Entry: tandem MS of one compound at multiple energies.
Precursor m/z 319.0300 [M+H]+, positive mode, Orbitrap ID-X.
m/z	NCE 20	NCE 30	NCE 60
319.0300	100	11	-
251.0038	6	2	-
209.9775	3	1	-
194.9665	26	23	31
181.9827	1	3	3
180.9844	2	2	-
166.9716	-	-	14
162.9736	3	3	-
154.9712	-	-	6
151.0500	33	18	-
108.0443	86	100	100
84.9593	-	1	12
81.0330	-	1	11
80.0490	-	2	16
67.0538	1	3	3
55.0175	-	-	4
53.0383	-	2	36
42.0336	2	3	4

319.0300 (C15H12ClN2O2S+) is most intense at low collision energy but is overtaken by 108.0443 (C6H6NO+) at high collision energy.
Question: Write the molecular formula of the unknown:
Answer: C15H11ClN2O2S
Question: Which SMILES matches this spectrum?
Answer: CC(=NNC(=O)c1sc2ccccc2c1Cl)c1ccco1
